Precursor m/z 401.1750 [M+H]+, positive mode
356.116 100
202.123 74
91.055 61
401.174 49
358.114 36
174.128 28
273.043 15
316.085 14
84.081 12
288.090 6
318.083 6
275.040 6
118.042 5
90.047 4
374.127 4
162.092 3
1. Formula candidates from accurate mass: C15H29FN2O7S (-0.6 ppm), C16H22F2N6O4 (+1.7 ppm), C21H25ClN4O2 (+2.8 ppm), C19H26F6S (+4.5 ppm), C14H30ClFN6S2 (+7.8 ppm); 120 CHNOPSFCl formulas within 10 ppm
2. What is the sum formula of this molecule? C21H25ClN4O2
3. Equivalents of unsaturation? 11
4. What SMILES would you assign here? CN(C)C(=O)c1cnc(NCc2ccc(C(=O)N3CCCCC3)cc2)c(Cl)c1
5. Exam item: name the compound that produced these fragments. 5-chloro-N,N-dimethyl-6-({[4-(piperidine-1-carbonyl)phenyl]methyl}amino)pyridine-3-carboxamide
6. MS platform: Bruker timsTOF Pro 2
7. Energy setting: 20/40/60 eV combined
8. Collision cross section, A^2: 193.1
